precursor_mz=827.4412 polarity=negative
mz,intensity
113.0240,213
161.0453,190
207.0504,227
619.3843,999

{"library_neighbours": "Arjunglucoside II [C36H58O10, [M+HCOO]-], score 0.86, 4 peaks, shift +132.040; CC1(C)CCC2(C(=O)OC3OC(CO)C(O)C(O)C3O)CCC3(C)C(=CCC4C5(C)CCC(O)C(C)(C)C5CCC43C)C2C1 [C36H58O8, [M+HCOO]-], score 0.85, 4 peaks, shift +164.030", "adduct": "[M+HCOO]-", "neutral_mass": "782.4453", "formula": "C41H66O14", "fragments": "619.3843 C35H55O9-; 207.0504 C7H11O7-; 161.0453 C6H9O5-; 113.0240 C5H5O3-", "diagnostic_ions": "113.0240 = hexuronic-acid or hexose ring fragment", "class": "Prenol lipids / Terpene glycosides", "name": "3-Ara-28-Glc-Bayogenin", "smiles": "CC1(C)CCC2(C(=O)OC3OC(CO)C(O)C(O)C3O)CCC3(C)C(=CCC4C5(C)CC(O)C(OC6OCC(O)C(O)C6O)C(C)(CO)C5CCC43C)C2C1", "reported_from": "Medicago arabica", "instrument": "Orbitrap ID-X", "collision_energy": "20% (normalized)"}
